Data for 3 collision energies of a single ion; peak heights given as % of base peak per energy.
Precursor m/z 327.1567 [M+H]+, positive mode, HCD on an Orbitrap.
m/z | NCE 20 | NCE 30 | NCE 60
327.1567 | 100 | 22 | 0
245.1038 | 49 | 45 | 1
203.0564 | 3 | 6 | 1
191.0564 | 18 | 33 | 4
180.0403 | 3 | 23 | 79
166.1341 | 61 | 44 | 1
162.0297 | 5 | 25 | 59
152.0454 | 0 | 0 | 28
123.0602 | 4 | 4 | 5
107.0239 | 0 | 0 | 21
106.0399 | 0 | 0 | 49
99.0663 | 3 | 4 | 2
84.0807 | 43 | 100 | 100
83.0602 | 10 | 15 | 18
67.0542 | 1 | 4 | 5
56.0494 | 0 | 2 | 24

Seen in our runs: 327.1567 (C16H19N6O2+) tops the low-energy scan, 84.0807 (C5H10N+) tops the high-energy scan.
1. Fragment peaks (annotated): 245.1038 C12H13N4O2+, 191.0564 C8H7N4O2+, 166.1341 C9H16N3+, 162.0297 C7H4N3O2+, 106.0399 C5H4N3+, 84.0807 C5H10N+, 83.0602 C4H7N2+, 56.0494 C3H6N+
2. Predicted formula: C16H18N6O2
3. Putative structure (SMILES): Cc1cnn(C2CCN(C(=O)c3ccnc4[nH]c(=O)[nH]c34)CC2)c1
